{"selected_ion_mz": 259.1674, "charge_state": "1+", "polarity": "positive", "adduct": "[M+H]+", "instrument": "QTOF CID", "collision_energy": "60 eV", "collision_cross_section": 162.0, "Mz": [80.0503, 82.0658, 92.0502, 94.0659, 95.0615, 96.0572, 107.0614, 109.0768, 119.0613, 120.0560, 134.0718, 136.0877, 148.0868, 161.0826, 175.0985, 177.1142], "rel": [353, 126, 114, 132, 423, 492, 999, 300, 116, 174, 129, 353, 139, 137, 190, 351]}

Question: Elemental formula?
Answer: C13H18N6
Question: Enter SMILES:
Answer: Cc1cc(N(C)C)nc(N2CC(n3cccn3)C2)n1
Question: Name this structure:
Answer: N,N,6-trimethyl-2-[3-(1H-pyrazol-1-yl)azetidin-1-yl]pyrimidin-4-amine
